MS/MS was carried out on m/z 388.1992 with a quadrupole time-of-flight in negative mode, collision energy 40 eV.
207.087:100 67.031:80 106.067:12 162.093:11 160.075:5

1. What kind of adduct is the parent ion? [M+HCOO]-
2. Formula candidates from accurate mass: C18H25N5O2 (+0.5 ppm), C14H30FNO7 (+1.1 ppm), C13H28F3N5S (-2.2 ppm), C17H29NO6 (+4.4 ppm), C14H31ClFN3O3 (-8.2 ppm); 27 CHNOPSFCl formulas within 10 ppm
3. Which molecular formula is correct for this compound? C18H25N5O2
4. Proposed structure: CCN(Cc1ccccc1)C(=O)CNC(=O)NC(C)Cn1ccnc1
